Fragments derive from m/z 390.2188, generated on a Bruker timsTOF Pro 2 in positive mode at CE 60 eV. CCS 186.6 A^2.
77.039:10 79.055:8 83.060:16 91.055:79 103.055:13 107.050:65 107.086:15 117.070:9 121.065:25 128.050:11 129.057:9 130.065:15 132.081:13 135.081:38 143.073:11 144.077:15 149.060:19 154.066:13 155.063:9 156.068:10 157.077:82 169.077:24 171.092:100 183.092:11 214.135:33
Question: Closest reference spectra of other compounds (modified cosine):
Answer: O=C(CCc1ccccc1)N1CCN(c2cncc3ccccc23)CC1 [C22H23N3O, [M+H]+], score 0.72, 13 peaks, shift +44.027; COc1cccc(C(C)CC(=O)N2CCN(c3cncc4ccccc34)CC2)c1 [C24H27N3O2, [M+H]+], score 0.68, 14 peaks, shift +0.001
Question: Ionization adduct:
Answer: [M+H]+
Question: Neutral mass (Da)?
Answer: 389.2103
Question: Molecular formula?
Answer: C24H27N3O2
Question: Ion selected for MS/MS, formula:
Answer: C24H28N3O2+
Question: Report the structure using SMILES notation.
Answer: CCOc1ccccc1CCC(=O)N1CCN(c2cncc3ccccc23)CC1
